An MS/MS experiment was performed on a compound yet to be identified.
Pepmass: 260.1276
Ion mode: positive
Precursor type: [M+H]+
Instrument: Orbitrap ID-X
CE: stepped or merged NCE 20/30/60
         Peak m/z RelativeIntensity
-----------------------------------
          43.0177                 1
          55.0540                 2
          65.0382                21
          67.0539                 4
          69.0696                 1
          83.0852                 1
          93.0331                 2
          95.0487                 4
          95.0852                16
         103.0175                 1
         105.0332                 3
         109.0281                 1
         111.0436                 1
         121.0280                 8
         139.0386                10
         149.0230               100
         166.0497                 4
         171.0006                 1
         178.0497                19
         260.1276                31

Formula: C15H17NO3
Smiles: CC1(C)C2CN(C(=O)c3ccc(C(=O)O)cc3)CC21
